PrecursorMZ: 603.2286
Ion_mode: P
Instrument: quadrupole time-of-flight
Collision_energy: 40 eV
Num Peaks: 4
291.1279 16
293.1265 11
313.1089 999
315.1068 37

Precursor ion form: [2M+Na]+. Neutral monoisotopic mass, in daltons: 290.1201. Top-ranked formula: C14H18N4OS. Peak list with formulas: 313.1089 C14H18N4NaOS+. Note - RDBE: 8.
